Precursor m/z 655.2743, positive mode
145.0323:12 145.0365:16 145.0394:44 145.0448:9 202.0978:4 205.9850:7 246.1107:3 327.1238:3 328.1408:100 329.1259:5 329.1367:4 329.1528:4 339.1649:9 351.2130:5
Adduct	[2M+H]+
Formula	C16H17N5O3
Precursor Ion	C32H35N10O6+
Fragments	328.1408 C16H18N5O3+; 202.0978 C11H12N3O+; 145.0394 C8H5N2O+
Smiles	c1ccc2cc(C(=O)N3CC(C)OC(c4nc(C)no4)C3)[nH]c2n1
Instrument	Bruker timsTOF Pro 2
Collision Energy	20/40/60 eV combined
